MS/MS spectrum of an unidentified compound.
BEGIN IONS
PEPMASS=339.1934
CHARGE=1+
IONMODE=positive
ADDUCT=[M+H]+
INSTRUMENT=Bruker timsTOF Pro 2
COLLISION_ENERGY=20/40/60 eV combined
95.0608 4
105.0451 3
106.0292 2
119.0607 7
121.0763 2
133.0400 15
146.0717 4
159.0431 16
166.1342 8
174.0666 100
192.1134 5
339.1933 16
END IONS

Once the [M+H]+ adduct is accounted for, M = 339.1934 - 1.0073 = 338.1861 Da.
Entry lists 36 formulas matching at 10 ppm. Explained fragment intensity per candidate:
C15H23FN6O2 -1.6 ppm, 100%
C18H22N6O +1.8 ppm, 100%
C16H27N4O2P -3.1 ppm, 100%
C15H26N6OS -8.2 ppm, 100%
Tie-break: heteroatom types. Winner C18H22N6O (+1.8 ppm, RDBE 11); runner-up C15H23FN6O2 needs more element kinds.
Fragments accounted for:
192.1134 C10H14N3O+, loss of C8H9N3
174.0666 C9H8N3O+, loss of C9H15N3
166.1342 C9H16N3+, loss of C9H7N3O
133.0400 C7H5N2O+, loss of C11H18N4
119.0607 C7H7N2+, loss of C11H16N4O
Annotation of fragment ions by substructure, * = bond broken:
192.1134 *C(=O)N1CCC(c2ccnn2C)CC1
174.0666 *C(=O)c1c[nH]cc1-c1cnn(C)c1
166.1342 *N1CCC(c2ccnn2C)CC1
Answer: C18H22N6O, c1(C2CCN(C(=O)c3c[nH]cc3-c3cnn(C)c3)CC2)ccnn1C
